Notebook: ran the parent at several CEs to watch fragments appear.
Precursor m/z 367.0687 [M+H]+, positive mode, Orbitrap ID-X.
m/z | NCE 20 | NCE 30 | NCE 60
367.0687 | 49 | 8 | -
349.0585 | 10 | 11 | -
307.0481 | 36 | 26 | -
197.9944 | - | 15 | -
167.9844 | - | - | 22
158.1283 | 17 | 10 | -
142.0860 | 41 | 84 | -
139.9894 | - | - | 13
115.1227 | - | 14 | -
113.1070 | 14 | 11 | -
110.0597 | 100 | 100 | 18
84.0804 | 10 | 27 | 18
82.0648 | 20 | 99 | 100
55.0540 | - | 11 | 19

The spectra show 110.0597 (C6H8NO+) as the strongest signal at low energy, with 82.0648 (C5H8N+) taking its place at high energy.
Question: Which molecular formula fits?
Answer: C16H15ClN2O6
Question: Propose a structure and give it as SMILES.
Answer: C1CC(C(=O)OC)CC2C(=O)N(c3cc4c(cc3Cl)OCO4)C(=O)N12
